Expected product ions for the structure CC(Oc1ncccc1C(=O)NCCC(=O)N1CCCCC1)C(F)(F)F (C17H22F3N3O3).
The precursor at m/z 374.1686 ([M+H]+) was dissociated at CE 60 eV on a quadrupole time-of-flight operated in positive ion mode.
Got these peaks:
m/z 122.024 (I=1.00)
m/z 218.043 (I=0.52) <C9H7F3NO2+>
m/z 94.029 (I=0.34) <C5H4NO+>
m/z 86.097 (I=0.10) <C5H12N+>
m/z 198.036 (I=0.06) <C9H6F2NO2+>
m/z 140.108 (I=0.06) <C8H14NO+>
m/z 66.034 (I=0.03) <C4H4N+>
m/z 124.022 (I=0.03)
m/z 106.029 (I=0.02) <C6H4NO+>
m/z 77.020 (I=0.02) <C3H3F2+>
